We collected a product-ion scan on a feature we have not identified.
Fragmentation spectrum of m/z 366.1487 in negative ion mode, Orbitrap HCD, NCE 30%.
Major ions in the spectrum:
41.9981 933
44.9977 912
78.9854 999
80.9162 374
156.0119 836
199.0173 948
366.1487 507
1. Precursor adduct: [M-H]-
2. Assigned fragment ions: 199.0173 C7H7N2O3S-, 156.0119 C6H6NO2S-, 78.9854 CH3O2S-, 41.9981 CNO-
3. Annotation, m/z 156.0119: C6H6NO2S-
4. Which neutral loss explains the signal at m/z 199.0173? C10H17NO
5. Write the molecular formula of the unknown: C17H25N3O4S
6. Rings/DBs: 7
7. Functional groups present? amide, sulfone, pyridine, piperidine
8. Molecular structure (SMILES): CC(C)CNC(=O)C1CCN(C(=O)c2ccc(S(C)(=O)=O)nc2)CC1
